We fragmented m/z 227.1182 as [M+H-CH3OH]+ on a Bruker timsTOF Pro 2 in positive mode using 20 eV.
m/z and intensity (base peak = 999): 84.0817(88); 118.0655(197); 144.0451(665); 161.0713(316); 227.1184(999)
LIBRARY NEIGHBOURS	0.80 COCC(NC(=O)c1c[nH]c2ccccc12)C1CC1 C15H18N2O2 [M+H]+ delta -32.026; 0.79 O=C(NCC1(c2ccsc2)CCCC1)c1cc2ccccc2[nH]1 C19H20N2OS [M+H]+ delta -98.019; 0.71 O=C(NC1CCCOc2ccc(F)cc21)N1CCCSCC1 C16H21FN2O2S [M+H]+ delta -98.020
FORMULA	C15H18N2O2
FRAGMENTS	161.0713 C9H9N2O+, 144.0451 C9H6NO+, 118.0655 C8H8N+
RDBE	8
SMILES	COC1CCCC1NC(=O)c1cc2ccccc2[nH]1
